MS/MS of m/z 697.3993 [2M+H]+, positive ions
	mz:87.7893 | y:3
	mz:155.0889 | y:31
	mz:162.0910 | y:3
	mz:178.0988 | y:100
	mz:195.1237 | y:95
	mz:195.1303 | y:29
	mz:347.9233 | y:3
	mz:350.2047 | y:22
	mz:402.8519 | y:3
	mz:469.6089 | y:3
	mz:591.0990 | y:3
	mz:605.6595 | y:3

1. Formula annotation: C21H24N4O
2. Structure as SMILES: CC(NC(=O)N1CCC(c2c[nH]cn2)CC1)c1cccc2ccccc12
3. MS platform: Bruker timsTOF Pro 2
4. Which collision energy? 40 eV
5. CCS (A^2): 260.2
